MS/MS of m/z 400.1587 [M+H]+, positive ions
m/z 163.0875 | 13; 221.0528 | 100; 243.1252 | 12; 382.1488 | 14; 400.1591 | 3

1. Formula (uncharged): C20H19F2N5O2
2. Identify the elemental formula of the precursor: C20H20F2N5O2+
3. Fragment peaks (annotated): 382.1488 C20H18F2N5O+; 221.0528 C11H7F2N2O+
4. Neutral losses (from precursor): H2O (water) to 382.1488
5. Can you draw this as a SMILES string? Cc1cn(-c2c(F)cccc2F)nc1C(=O)Nc1ccc(N2CCOCC2)cn1
6. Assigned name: 1-(2,6-difluorophenyl)-4-methyl-N-[5-(morpholin-4-yl)pyridin-2-yl]-1H-pyrazole-3-carboxamide
7. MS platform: Bruker timsTOF Pro 2
8. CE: 40 eV
9. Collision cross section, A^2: 201.3
